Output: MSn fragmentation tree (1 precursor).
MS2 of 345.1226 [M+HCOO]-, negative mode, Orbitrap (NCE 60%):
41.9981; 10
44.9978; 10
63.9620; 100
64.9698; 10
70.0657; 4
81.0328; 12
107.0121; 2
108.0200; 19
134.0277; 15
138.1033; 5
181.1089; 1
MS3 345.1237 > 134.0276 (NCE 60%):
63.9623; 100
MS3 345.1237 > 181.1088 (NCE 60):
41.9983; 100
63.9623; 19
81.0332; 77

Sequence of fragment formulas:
C13H21N4O5S- -(C9H13N3O3)-> C4H8NO2S-
C13H21N4O5S- -(C5H8O4S)-> C8H13N4O-
Formula: C12H20N4O3S
Smiles: CC(C)(C)n1cc(NC(=O)N2CCS(=O)(=O)CC2)cn1
